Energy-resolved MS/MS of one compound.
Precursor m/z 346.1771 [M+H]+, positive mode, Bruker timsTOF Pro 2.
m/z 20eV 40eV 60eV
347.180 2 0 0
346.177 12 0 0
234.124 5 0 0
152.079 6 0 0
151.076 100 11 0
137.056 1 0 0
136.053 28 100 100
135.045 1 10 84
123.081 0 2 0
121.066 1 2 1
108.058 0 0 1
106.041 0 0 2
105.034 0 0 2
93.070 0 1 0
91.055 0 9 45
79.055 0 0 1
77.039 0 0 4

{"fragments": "151.076 C9H11O2+, 135.045 C8H7O2+, 91.055 C7H7+", "formula": "C18H23N3O4", "smiles": "COc1cccc(Cn2nccc2NC(=O)C2CCOCC2)c1OC"}
